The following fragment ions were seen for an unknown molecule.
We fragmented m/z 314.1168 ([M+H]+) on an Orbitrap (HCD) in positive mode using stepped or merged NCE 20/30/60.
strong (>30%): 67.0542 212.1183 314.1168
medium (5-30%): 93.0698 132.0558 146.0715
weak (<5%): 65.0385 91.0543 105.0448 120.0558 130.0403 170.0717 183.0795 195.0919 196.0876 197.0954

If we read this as [M+H]+, the neutral should be 314.1168 - 1.0073 = 313.1095 Da.
Formula: C16H16ClN5, +0.3 ppm, RDBE 11 (one of 20 candidates at 5 ppm).
Candidate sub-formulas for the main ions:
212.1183 C13H14N3+, loss of C3H3ClN2
146.0715 C8H8N3+, loss of C8H9ClN2
132.0558 C7H6N3+, loss of C9H11ClN2
93.0698 C7H9+, loss of C9H8ClN5
67.0542 C5H7+, loss of C11H10ClN5
Note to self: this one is N#Cc1ncccc1N1C2CCC1CC(n1cc(Cl)cn1)C2, C16H16ClN5.
